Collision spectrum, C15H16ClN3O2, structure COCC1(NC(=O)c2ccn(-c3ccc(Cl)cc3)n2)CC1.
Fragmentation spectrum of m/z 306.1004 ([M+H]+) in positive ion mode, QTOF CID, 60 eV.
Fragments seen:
142.053 100 C9H6N2+
115.043 24
205.017 20 C10H6ClN2O+
114.035 19
111.001 13 C6H4Cl+
141.046 12 C9H5N2+
150.011 10
123.000 4
75.024 3 C6H3+
170.049 2
Collision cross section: 173.9
